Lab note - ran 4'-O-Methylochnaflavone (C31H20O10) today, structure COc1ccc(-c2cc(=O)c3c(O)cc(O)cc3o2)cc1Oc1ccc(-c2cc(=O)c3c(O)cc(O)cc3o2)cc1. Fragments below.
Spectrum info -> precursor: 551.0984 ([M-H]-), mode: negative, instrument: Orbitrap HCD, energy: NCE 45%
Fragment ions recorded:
255.029 8 C14H7O5-
283.023 9 C15H7O6-
468.084 13
483.107 24
507.107 6 C30H19O8-
535.066 27 C30H15O10-
536.073 100 C30H16O10-
551.097 36 C31H19O10-
